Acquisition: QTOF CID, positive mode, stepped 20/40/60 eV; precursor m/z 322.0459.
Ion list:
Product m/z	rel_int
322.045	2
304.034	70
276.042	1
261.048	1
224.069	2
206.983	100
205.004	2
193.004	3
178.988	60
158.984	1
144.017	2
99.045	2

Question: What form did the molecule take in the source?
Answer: [M+H]+
Question: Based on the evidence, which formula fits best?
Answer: C13H11ClF3NO3
Question: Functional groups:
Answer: carboxylic acid, amide, benzene ring, trifluoromethyl, aryl chloride
Question: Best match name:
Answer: (1s,3s)-3-[2-chloro-5-(trifluoromethyl)benzamido]cyclobutane-1-carboxylic acid
Question: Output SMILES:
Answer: O=C(NC1CC(C(=O)O)C1)c1cc(C(F)(F)F)ccc1Cl
